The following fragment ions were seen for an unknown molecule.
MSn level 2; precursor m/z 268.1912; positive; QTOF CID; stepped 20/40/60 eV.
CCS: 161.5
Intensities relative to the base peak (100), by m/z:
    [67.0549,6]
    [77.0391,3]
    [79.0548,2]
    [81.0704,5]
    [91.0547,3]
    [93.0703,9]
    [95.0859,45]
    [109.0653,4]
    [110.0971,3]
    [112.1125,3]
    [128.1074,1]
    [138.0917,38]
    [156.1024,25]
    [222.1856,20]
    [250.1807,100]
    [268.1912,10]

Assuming [M+H]+, what neutral mass results? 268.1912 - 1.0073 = 267.1839 Da.
Formula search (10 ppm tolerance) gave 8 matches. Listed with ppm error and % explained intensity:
C8H25N7OS -0.8 ppm, 48%
C15H25NO3 +1.8 ppm, 100%
C9H26N5O2P +5.7 ppm, 46%
C8H22FN7O2 +7.6 ppm, 39%
The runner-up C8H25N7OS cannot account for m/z 222.1856, which C15H25NO3 explains as C14H24NO+.
best_formula=C15H25NO3 ppm_error=+1.8 rdbe=4
Here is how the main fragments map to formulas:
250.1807 C15H24NO2+, loss of water (H2O)
222.1856 C14H24NO+, loss of formic acid (or H2O + CO) (CH2O2)
156.1024 C8H14NO2+, loss of C7H12O
138.0917 C8H12NO+, loss of C7H14O2
95.0859 C7H11+, loss of C8H15NO3
93.0703 C7H9+, loss of C8H17NO3
67.0549 C5H7+, loss of C10H19NO3
Portions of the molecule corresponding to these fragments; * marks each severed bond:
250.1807 *C(=O)C(CC)(CC)CC(=O)N1CCC2CCCC21
222.1856 *C(CC)(CC)CC(=O)N1CCC2CCCC21
138.0917 *C(=O)N1CCC2CCCC21
95.0859 *CCC1CCCC1*
Answer: C15H25NO3, C(=O)(O)C(CC)(CC)CC(=O)N1CCC2CCCC21
